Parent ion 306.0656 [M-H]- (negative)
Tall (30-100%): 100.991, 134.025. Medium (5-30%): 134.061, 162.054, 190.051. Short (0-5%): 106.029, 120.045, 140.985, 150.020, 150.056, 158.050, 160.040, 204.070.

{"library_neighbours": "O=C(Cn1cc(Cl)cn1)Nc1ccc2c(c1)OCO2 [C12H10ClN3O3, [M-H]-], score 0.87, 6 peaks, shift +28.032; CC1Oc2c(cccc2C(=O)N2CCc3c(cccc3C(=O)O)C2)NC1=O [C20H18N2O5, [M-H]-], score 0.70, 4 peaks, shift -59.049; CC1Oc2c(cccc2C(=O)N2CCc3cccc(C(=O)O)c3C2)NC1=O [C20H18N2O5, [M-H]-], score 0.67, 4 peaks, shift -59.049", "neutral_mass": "307.0724", "formula": "C14H14ClN3O3", "fragments": "190.051 C10H8NO3-, 134.025 C7H4NO2-, 100.991 C3H2ClN2-", "smiles": "O=C(Cn1cc(Cl)cn1)Nc1ccc2c(c1)OCCCO2", "instrument": "Bruker timsTOF Pro 2", "collision_energy": "40 eV", "ccs": "174.8"}
